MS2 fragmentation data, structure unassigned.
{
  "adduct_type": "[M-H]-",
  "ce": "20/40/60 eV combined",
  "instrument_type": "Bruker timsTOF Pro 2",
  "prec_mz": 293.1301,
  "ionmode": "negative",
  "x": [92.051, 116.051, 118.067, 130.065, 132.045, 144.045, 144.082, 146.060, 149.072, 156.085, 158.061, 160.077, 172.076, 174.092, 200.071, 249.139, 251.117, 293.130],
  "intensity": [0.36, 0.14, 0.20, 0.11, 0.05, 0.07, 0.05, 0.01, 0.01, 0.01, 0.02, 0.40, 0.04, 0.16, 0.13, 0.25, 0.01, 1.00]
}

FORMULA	C18H18N2O2
SMILES	O=C(CN1C(=O)CCCc2ccccc21)Nc1ccccc1
